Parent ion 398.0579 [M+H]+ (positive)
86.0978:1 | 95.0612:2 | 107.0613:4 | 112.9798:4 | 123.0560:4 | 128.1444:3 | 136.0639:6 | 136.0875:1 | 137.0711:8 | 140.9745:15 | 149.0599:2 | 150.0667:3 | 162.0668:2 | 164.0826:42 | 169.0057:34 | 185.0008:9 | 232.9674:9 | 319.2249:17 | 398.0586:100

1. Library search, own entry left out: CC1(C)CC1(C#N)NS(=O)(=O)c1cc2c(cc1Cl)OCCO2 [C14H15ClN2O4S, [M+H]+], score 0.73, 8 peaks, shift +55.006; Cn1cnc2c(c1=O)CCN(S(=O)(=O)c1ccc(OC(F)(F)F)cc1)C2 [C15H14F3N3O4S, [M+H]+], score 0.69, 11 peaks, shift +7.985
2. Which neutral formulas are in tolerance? C13H17ClFN3O6S (-1.1 ppm), C10H15ClF3N3O8 (+1.6 ppm), C16H16ClN3O5S (+1.8 ppm), C18H7N9OS (+3.0 ppm); 201 CHNOPSFCl formulas within 10 ppm
3. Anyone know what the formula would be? C16H16ClN3O5S
4. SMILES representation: Cn1cnc2c(c1=O)CCN(S(=O)(=O)c1cc3c(cc1Cl)OCCO3)C2
5. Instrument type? Bruker timsTOF Pro 2
6. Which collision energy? 20/40/60 eV combined
7. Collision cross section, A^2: 191.3
